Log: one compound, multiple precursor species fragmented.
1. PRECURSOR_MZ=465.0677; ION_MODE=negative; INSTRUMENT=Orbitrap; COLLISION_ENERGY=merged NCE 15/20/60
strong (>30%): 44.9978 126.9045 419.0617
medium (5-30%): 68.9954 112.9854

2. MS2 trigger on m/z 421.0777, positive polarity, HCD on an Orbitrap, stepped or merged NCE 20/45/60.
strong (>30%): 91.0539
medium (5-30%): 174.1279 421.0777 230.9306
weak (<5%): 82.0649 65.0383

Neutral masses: 420.0695 from 465.0677 as [M+HCOO]-, 420.0704 from 421.0777 as [M+H]+.
Formula: C19H21IN2O
Fragments: from the [M+HCOO]- precursor, 419.0617 C19H20IN2O-, 126.9045 I-
Class: Piperidines / Benzylpiperidines
Smiles: O=C(NC1CCN(Cc2ccccc2)CC1)c1ccc(I)cc1
Name: 4-IBP
